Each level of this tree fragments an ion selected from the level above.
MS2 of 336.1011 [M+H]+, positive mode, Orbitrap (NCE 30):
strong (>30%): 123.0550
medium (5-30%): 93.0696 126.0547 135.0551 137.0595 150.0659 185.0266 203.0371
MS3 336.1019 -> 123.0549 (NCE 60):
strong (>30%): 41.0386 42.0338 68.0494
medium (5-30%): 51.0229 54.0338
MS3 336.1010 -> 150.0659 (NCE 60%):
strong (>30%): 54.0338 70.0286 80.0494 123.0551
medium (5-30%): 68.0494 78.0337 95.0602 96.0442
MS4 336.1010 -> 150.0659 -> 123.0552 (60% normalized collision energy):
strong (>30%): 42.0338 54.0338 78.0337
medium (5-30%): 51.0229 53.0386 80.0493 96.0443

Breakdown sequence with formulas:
C15H18N3O4S+ -(C9H11NO3S)-> C6H7N2O+
C15H18N3O4S+ -(C8H10O3S)-> C7H8N3O+ -(CHN)-> C6H7N2O+
formula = C15H17N3O4S
smiles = COc1ccc(C)cc1S(=O)(=O)N1CCc2nc[nH]c(=O)c2C1
